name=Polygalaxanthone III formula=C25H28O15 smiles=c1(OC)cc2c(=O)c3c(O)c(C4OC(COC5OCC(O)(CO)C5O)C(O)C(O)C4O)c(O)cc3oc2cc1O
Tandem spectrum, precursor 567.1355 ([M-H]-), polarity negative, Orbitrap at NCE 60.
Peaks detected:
Intense: [272.032 [C14H8O6-]]
Moderate: [271.024 [C14H7O6-]]
Faint: [258.016 [C13H6O6-], 259.024 [C13H7O6-], 299.019 [C15H7O7-], 315.050 [C16H11O7-]]
